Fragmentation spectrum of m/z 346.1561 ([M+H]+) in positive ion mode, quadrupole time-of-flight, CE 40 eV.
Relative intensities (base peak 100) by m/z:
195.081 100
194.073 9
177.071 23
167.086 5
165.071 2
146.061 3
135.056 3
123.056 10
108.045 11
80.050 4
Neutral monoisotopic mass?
345.1477
Predicted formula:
C21H19N3O2
Rings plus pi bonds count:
14
Compound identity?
6-(2-benzylbenzoyl)-3H,4H,5H,6H,7H,8H-pyrido[4,3-d]pyrimidin-4-one
Putative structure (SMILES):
O=C(c1ccccc1Cc1ccccc1)N1CCc2nc[nH]c(=O)c2C1
